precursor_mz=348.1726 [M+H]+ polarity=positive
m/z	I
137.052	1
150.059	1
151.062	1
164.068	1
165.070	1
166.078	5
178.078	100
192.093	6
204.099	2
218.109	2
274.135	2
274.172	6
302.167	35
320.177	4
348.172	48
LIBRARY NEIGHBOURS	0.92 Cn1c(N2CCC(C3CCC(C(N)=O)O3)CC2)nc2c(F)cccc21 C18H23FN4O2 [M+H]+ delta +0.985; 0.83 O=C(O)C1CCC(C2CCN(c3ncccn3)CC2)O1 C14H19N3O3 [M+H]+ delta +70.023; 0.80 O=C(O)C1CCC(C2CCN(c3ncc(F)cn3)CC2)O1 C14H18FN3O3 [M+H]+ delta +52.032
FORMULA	C18H22FN3O3
NAME	(2R,5S)-5-[1-(4-fluoro-1-methyl-1H-1,3-benzodiazol-2-yl)piperidin-4-yl]oxolane-2-carboxylic acid
SMILES	Cn1c(N2CCC(C3CCC(C(=O)O)O3)CC2)nc2c(F)cccc21
INSTRUMENT	Bruker timsTOF Pro 2
COLLISION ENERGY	40 eV
CCS	174.6
